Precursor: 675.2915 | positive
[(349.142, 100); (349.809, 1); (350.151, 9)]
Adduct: [2M+Na]+
Neutral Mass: 326.1510
Formula: C15H23ClN4O2
Instrument: Bruker timsTOF Pro 2
Collision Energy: 60 eV
Ccs: 270.2
